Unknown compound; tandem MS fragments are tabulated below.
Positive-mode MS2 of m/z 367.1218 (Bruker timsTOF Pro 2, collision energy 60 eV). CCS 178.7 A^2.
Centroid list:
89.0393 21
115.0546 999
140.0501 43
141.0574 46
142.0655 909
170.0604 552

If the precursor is [M+H]+, then M = 367.1218 - 1.0073 = 366.1145 Da.
Elemental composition C21H19ClN2O2 (+2.8 ppm, RDBE 13), picked from 120 formulas within 10 ppm.
Proposed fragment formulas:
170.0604 C11H8NO+, loss of C10H12ClNO
142.0655 C10H8N+, loss of C11H12ClNO2
141.0574 C10H7N+, loss of C11H13ClNO2
140.0501 C10H6N+, loss of C11H14ClNO2
115.0546 C9H7+, loss of C12H13ClN2O2
All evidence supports C21H19ClN2O2 with the connectivity Cc1ccc2cccc(C(=O)N3CCOC(c4cccc(Cl)c4)C3)c2n1.
WARNING: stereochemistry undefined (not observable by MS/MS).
